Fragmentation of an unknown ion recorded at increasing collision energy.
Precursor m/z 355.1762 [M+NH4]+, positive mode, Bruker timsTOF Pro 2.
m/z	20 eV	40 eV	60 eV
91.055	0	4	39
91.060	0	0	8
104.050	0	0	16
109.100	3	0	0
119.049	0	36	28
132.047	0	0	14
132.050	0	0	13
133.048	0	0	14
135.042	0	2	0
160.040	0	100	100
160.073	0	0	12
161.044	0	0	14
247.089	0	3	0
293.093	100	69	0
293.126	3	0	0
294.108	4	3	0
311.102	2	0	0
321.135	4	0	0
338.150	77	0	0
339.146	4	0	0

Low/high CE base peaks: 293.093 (C17H13N2O3+) / 160.040 (C9H6NO2+).
fragments	338.150 C19H20N3O3+; 293.093 C17H13N2O3+; 160.040 C9H6NO2+; 132.047 C8H6NO+; 119.049 C8H7O+; 104.050 C7H6N+; 91.055 C7H7+
formula	C19H19N3O3
smiles	CCNC(=O)c1cccc(CNC(=O)c2ccc3c(c2)CC(=O)N3)c1
